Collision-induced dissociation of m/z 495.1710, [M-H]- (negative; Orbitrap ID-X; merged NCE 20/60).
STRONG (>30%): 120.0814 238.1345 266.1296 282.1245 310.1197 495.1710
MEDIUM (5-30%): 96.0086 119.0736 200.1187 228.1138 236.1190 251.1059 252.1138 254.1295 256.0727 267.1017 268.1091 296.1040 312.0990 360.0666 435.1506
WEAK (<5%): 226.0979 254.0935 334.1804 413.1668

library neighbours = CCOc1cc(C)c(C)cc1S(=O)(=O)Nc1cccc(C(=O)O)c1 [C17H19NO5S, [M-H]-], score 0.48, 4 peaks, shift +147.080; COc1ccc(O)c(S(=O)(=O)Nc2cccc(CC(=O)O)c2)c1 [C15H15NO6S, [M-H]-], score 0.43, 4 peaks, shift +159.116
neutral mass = 496.1780
candidate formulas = C25H28N4O5S (+0.5 ppm), C25H25F5N2O3 (-0.5 ppm), C16H28F4N4O9 (-1.9 ppm), C17H28Cl2F2N10O (-2.0 ppm), C22H34F2O6S2 (+3.6 ppm); 179 CHNOPSFCl formulas within 5 ppm
formula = C25H28N4O5S
fragments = 310.1197 C17H16N3O3-, 282.1245 C16H16N3O2-, 266.1296 C16H16N3O-, 238.1345 C15H16N3-, 120.0814 C8H10N-
smiles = CCCc1nn2c(c1-c1ccc(OC)c(S(=O)(=O)Nc3ccc(CC)cc3)c1)NC(=O)CCC2=O
